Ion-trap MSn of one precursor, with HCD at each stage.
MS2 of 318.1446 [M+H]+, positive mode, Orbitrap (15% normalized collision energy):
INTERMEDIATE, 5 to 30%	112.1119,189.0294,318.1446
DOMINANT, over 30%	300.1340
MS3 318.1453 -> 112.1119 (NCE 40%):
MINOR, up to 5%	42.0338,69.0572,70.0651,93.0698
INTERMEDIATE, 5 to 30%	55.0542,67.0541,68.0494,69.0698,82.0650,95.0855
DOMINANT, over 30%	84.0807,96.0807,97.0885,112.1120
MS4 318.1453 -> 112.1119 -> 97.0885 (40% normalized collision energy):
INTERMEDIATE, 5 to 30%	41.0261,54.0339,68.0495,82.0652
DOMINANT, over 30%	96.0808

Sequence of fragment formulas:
C16H20N3O4+ -(C9H6N2O4)-> C7H14N+ -(CH3)-> C6H11N+
Deduce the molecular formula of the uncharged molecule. C16H19N3O4
Top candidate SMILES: CC(C)(O)C1CCCN1C(=O)c1ccc2[nH]c(=O)c(=O)[nH]c2c1
